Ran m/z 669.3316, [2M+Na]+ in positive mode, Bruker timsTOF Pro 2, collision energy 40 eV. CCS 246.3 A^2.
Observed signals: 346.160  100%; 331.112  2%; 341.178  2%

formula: C15H24F3NO3
rdbe: 3
